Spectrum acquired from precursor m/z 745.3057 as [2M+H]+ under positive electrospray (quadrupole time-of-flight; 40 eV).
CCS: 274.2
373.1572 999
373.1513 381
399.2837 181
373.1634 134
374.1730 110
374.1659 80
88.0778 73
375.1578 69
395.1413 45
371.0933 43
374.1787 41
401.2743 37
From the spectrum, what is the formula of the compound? C20H21FN2O4
Sum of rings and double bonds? 11
What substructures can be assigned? amide, benzene ring, morpholine, aryl fluoride
Name: 2-(4-fluorophenoxy)-N-{4-[2-(morpholin-4-yl)-2-oxoethyl]phenyl}acetamide
Suggested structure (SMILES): O=C(COc1ccc(F)cc1)Nc1ccc(CC(=O)N2CCOCC2)cc1
